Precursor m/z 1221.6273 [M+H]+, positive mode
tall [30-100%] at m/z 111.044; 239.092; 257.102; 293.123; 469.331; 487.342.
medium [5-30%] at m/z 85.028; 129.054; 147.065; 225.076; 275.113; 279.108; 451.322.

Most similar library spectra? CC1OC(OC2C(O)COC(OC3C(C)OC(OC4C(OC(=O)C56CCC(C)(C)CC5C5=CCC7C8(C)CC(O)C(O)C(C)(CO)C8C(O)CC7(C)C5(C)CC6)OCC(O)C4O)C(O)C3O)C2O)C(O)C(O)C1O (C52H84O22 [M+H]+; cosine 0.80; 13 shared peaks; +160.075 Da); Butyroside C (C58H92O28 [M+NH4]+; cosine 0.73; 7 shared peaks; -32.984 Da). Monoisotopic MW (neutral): 1220.6190. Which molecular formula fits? C59H96O26. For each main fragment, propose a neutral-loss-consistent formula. 293.123 C12H21O8+; 279.108 C11H19O8+; 275.113 C12H19O7+; 257.102 C12H17O6+; 239.092 C12H15O5+; 129.054 C6H9O3+; 111.044 C6H7O2+; 85.028 C4H5O2+. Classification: Terpene glycosides. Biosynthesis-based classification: Terpenoids > Triterpenoids. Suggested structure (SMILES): CC1OC(OC2C(O)COC(OC3C(C)OC(OC4C(OC(=O)C56CCC(C)(C)CC5C5=CCC7C8(C)CC(O)C(OC9OC(C)C(O)C(O)C9O)C(C)(CO)C8CCC7(C)C5(C)CC6O)OC(C)C(O)C4O)C(O)C3O)C2O)C(O)C(O)C1O. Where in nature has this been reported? Bellis perennis, Aster bellidiastrum. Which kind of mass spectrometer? Orbitrap ID-X. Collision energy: NCE 20%.
